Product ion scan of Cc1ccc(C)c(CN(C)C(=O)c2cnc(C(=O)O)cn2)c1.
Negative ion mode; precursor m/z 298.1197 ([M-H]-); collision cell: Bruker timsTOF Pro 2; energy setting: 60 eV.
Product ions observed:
65.0142 21
67.0297 8
79.0302 100 C4H3N2-
91.0285 4 C5H3N2-
93.0200 7
120.0201 84 C5H2N3O-
133.0279 6
134.0347 5 C6H4N3O-
Ion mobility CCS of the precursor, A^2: 182.4
